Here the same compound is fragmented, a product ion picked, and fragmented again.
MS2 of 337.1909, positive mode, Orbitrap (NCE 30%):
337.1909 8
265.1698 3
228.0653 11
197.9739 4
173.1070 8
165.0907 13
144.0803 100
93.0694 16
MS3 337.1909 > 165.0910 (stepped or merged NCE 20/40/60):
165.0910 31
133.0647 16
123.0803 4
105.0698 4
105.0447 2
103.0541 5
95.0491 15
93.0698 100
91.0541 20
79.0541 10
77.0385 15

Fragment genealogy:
C21H25N2O2+ -(C11H12N2)-> C10H13O2+
{"adduct": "[M+H]+", "formula": "C21H24N2O2", "smiles": "COC(=O)C12CC3C=C(CC)C1N(CCc1c2[nH]c2ccccc12)C3", "name": "Catharanthine"}
